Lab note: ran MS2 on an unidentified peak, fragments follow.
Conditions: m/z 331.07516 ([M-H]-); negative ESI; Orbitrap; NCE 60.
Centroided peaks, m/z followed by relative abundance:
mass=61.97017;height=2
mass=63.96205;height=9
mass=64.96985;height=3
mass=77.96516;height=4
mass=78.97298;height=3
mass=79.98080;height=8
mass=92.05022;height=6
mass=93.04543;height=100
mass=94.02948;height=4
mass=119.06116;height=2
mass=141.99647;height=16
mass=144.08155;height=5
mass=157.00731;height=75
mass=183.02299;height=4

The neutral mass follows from [M-H]- as 331.07516 + 1.0073 = 332.0824 Da.
Candidates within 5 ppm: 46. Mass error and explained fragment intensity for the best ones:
C11H17ClN6O2S +0.6 ppm, 100%
C10H17N6O3PS +1.2 ppm, 100%
C16H16N2O4S -1.9 ppm, 100%
C9H13FN8O3S +2.7 ppm, 100%
C9H16N8O2S2 -4.0 ppm, 98%
Spectrum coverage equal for C16H16N2O4S and C11H17ClN6O2S. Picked C16H16N2O4S, -1.9 ppm, RDBE 10.
Assign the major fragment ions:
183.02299 C7H7N2O2S-, loss of C9H8O2
157.00731 C5H5N2O2S-, loss of C11H10O2
144.08155 C10H10N-, loss of C6H5NO4S
141.99647 C5H4NO2S-, loss of C11H11NO2
79.98080 H2NO2S-, loss of C16H13NO2
77.96516 NO2S-, loss of C16H15NO2
63.96205 O2S-, loss of C16H15N2O2
All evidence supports C16H16N2O4S with the connectivity O=C(O)c1ncccc1S(=O)(=O)NC1CCc2ccccc2C1.
